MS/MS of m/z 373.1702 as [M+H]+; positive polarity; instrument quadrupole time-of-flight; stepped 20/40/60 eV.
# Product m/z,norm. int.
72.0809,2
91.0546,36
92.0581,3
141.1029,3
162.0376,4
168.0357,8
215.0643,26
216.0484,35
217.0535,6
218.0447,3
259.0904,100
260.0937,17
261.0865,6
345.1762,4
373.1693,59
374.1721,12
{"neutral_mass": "372.1620", "precursor_ion": "C19H25N4O2S+", "fragments": "259.0904 C14H15N2OS+; 216.0484 C12H10NOS+; 215.0643 C12H11N2S+; 168.0357 C7H8N2OS+; 91.0546 C7H7+", "diagnostic_ions": "91.0546 = benzyl/tropylium", "formula": "C19H24N4O2S", "rdbe": "10", "groups": "amide, lactam, tertiary amine, benzene ring, piperazine, thiazole", "name": "N-[2-(4-methyl-3-oxopiperazin-1-yl)ethyl]-2-(2-phenylethyl)-1,3-thiazole-4-carboxamide", "smiles": "c1cccc(CCc2nc(C(=O)NCCN3CCN(C)C(=O)C3)cs2)c1"}
